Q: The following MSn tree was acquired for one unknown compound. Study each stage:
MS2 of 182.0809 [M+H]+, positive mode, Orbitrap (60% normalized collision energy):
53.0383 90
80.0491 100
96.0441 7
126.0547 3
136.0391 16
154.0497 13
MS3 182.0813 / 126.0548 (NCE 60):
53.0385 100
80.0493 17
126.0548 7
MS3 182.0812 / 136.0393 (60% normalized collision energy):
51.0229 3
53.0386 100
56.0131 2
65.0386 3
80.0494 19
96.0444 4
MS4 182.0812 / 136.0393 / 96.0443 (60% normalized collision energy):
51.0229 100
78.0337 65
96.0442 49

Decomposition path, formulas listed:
C9H12NO3+, minus C3H4O gives C6H8NO2+
C9H12NO3+, minus C2H6O gives C7H6NO2+, minus C2O gives C5H6NO+
{"formula": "C9H11NO3", "smiles": "CCOc1nccc(C)c1C(=O)O"}
